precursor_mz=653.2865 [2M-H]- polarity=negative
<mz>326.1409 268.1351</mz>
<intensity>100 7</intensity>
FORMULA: C19H21NO4
FRAGMENTS: 326.1409 C19H20NO4-, 268.1351 C17H18NO2-
SMILES: CCN(C(=O)c1ccc(OCC(=O)O)cc1)c1cc(C)cc(C)c1
NAME: 2-{4-[(3,5-dimethylphenyl)(ethyl)carbamoyl]phenoxy}acetic acid
INSTRUMENT: Bruker timsTOF Pro 2
COLLISION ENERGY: 20 eV
CCS: 247.1
